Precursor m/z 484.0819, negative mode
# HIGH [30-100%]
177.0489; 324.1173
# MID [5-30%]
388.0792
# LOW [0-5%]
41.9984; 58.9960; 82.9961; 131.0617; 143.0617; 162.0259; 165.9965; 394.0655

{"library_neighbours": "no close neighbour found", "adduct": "[M+HCOO]-", "neutral_mass": "439.0836", "candidate_formulas": "C19H19F2N3O3S2 (+0.2 ppm), C14H17N9O4S2 (-1.8 ppm), C22H10F5N5 (-4.4 ppm), C18H16ClF2N5O4 (-5.0 ppm); 139 CHNOPSFCl formulas within 5 ppm", "formula": "C19H19F2N3O3S2", "rdbe": "11", "smiles": "Cc1nn(CCNC(=O)c2ccccc2S(=O)(=O)C(F)F)c(C)c1-c1ccsc1", "instrument": "Orbitrap ID-X, MSn scans merged into one pseudo-MS2", "collision_energy": "stepped or merged NCE 15/20/40/60"}
